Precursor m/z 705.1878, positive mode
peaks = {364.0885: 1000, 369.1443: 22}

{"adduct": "[2M+Na]+", "formula": "C15H14F3N3O3", "precursor_ion": "C30H28F6N6NaO6+", "instrument": "Bruker timsTOF Pro 2", "collision_energy": "stepped 20/40/60 eV", "ccs": "250.7"}
